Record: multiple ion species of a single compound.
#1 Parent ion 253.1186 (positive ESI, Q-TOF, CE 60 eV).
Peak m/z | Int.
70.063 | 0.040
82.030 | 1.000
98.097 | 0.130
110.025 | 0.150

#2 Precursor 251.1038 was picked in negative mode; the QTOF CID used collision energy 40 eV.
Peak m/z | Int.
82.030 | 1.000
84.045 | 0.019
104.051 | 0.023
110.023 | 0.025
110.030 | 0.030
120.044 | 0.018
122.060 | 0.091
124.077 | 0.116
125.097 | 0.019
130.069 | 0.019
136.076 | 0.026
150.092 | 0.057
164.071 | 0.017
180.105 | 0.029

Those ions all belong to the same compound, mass 252.1113 from 253.1186 as [M+H]+; 252.1111 from 251.1038 as [M-H]-.
FORMULA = C12H16N2O4
FRAGMENTS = from the [M-H]- precursor, 124.077 C7H10NO-; 122.060 C7H8NO-; 82.030 C4H4NO-
SMILES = Cc1ncoc1C(=O)N1CCCC(C)C1C(=O)O
